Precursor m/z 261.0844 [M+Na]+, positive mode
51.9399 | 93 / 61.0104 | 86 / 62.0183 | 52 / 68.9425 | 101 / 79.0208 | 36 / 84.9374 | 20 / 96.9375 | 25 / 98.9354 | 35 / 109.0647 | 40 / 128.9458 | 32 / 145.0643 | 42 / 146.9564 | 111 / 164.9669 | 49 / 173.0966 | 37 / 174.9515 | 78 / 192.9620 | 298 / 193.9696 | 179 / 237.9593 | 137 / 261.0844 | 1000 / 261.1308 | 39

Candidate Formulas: C11H14N2O4 (-0.7 ppm), C11H20ClFS (-2.7 ppm), C6H15ClN6O2 (+2.8 ppm), C12H15FN2S (+5.0 ppm); 5 CHNOPSFCl formulas within 5 ppm
Formula: C11H14N2O4
Class: Benzene and substituted derivatives
Smiles: COC(=O)Nc1ccc(C)c(NC(=O)OC)c1
Name: Obtucarbamate A
Instrument: Orbitrap ID-X, MSn scans merged into one pseudo-MS2
Collision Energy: NCE 20/30/40/60 merged
